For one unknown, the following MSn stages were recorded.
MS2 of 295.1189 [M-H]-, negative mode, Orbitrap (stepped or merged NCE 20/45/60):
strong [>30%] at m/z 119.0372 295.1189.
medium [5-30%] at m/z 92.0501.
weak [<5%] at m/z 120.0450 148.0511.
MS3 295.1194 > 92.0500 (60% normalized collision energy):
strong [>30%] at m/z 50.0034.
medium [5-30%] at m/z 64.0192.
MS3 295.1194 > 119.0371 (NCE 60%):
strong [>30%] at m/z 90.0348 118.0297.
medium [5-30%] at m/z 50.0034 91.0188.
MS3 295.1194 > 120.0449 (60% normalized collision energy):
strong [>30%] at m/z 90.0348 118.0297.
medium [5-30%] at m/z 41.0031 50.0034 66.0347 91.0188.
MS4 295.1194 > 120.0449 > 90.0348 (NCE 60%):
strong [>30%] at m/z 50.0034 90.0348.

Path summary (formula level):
C16H15N4O2- -(C10H9N3O2)-> C6H6N-
C16H15N4O2- -(C9H9N3O)-> C7H6NO- -(CH2O)-> C6H4N-
Question: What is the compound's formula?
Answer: C16H16N4O2
Question: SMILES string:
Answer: Cc1cc(N=Nc2ccc3c(c2)CCC(=O)N3)c(N)cc1O
